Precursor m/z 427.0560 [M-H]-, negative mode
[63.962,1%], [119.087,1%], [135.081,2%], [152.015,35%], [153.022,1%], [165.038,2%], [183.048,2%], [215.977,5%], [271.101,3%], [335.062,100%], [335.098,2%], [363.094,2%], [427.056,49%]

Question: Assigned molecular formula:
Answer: C18H21ClN2O4S2
Question: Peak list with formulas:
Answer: 335.062 C16H16ClN2O2S-
Question: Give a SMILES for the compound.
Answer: Cc1cc(C)c(S(=O)(=O)Nc2ccc(Cl)c(N3CCCS3(=O)=O)c2)c(C)c1
Question: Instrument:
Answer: Orbitrap ID-X, MSn scans merged into one pseudo-MS2
Question: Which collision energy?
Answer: stepped or merged NCE 20/40/45/60
